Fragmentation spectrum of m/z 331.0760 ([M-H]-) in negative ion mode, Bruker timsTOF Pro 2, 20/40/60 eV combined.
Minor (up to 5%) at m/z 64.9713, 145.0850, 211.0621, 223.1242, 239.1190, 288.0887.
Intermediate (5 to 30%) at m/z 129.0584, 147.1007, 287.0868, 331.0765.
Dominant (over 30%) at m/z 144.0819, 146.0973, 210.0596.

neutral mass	332.0831
formula	C16H16N2O4S
fragments	210.0596 C10H12NO2S-; 146.0973 C10H12N-; 144.0819 C10H10N-
smiles	c1(CC)ccc2c(c1)CCN2S(=O)(=O)c1cc(C(=O)O)ccn1
name	2-[(5-ethyl-2,3-dihydro-1H-indol-1-yl)sulfonyl]pyridine-4-carboxylic acid
